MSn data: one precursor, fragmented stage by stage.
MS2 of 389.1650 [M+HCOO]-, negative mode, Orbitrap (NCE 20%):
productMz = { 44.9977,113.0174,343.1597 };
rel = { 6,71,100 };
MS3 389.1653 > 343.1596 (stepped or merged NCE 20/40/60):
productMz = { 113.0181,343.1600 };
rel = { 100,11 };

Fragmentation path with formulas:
C19H25N4O3S- -(CH2O2)-> C18H23N4OS-
FORMULA: C18H24N4OS
SMILES: Cc1cnc(NC(=O)NC2CCN(CCc3ccccc3)CC2)s1
